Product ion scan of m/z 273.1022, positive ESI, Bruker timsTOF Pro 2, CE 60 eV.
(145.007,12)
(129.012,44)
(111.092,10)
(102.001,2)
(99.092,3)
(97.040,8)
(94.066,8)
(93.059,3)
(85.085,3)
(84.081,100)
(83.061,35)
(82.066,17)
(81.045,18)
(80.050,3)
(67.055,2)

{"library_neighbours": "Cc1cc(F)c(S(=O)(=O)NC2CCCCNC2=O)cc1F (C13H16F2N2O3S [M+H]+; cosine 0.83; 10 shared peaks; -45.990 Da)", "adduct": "[M+H]+", "formula": "C10H16N4O3S", "fragments": "129.012 C4H5N2OS+; 84.081 C5H10N+; 83.061 C4H7N2+; 82.066 C5H8N+; 81.045 C4H5N2+", "smiles": "Cn1cc(S(=O)(=O)NC2CCCCNC2=O)cn1"}
